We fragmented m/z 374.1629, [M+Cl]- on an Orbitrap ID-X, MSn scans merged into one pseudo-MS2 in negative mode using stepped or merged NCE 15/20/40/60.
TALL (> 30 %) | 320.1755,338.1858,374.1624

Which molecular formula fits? C20H25N3O2
Q: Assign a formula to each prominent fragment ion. 338.1858 C20H24N3O2-, 320.1755 C20H22N3O-
